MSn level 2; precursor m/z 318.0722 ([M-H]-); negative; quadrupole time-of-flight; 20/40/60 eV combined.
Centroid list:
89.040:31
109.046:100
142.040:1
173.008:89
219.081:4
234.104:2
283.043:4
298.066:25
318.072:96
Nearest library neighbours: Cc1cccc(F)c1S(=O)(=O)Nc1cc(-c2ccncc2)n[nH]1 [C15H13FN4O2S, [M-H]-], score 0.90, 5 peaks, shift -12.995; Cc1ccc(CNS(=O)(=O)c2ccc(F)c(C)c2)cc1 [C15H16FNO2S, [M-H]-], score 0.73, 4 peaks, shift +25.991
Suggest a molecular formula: C15H14FN3O2S
Proposed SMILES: Fc1cc(C)ccc1S(=O)(=O)Nc1cc(C#N)ccc1NC
